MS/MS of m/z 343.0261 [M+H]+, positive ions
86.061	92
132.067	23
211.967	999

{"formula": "C14H12Cl2N2O4", "smiles": "O=C(O)C1COCCN1C(=O)c1[nH]c2ccc(Cl)cc2c1Cl", "name": "4-(3,5-dichloro-1H-indole-2-carbonyl)morpholine-3-carboxylic acid", "instrument": "Bruker timsTOF Pro 2", "collision_energy": "20 eV", "ccs": "173.5"}
